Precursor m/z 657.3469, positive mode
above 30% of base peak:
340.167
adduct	[2M+Na]+
neutral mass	317.1773
formula	C14H27N3O3S
precursor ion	C28H54N6NaO6S2+
smiles	CN(C)S(=O)(=O)CC(=O)N1CCCN(C2CCCC2)CC1
name	2-(4-cyclopentyl-1,4-diazepan-1-yl)-N,N-dimethyl-2-oxoethane-1-sulfonamide
instrument	Bruker timsTOF Pro 2
collision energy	20 eV
ccs	256.6
